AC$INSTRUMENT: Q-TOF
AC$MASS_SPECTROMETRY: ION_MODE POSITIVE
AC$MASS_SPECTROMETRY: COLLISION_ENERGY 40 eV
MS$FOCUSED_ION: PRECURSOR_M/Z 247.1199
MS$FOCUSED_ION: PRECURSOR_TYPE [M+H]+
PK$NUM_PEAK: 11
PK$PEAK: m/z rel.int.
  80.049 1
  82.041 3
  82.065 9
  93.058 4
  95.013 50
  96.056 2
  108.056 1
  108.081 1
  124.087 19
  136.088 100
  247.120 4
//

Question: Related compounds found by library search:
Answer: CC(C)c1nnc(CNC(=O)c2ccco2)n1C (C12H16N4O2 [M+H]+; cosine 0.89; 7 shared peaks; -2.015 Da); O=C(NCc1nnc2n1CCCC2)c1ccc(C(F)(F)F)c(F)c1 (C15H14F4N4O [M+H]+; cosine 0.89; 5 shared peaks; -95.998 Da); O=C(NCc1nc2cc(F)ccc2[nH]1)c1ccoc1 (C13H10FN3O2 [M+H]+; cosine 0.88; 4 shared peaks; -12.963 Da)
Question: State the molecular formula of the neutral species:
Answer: C12H14N4O2
Question: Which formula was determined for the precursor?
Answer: C12H15N4O2+
Question: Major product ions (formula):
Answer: 136.088 C7H10N3+, 124.087 C6H10N3+, 95.013 C5H3O2+, 82.065 C5H8N+
Question: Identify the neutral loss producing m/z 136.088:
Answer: C5H5NO2
Question: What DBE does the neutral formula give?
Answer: 8
Question: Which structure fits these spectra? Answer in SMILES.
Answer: O=C(NCc1nnc2n1CCCC2)c1ccco1
